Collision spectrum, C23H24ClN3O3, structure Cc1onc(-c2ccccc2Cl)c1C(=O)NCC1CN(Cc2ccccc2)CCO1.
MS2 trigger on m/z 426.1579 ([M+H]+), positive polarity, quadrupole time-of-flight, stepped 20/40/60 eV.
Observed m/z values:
[91.054, 100](C7H7+) [98.060, 4](C5H8NO+) [150.011, 5](C8H5ClN+) [178.006, 29](C9H5ClNO+) [190.123, 7](C12H16NO+) [426.158, 64](C23H25ClN3O3+)
Collision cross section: 196.9
